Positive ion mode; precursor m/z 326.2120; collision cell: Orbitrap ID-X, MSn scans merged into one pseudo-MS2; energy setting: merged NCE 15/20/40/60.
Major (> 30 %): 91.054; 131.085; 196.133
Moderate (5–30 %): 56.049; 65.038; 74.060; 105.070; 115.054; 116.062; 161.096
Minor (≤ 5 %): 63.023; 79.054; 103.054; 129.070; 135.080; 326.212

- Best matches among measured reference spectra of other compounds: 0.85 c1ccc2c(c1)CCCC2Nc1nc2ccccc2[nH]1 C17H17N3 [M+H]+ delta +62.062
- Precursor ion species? [M+H]+
- Which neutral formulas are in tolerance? C16H30F3NS (-1.2 ppm), C21H27NO2 (+1.7 ppm), C11H25F2N7O2 (+2.9 ppm), C13H31N3O4S (+3.7 ppm), C11H28FN7OS (-3.9 ppm); 11 CHNOPSFCl formulas within 5 ppm
- Neutral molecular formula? C21H27NO2
- What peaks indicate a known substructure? 91.054 = benzyl/tropylium
- Compound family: Benzenoids / Tetralins
- Compound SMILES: C1(NCC(O)COc2ccccc2CC)CCCc2ccccc21
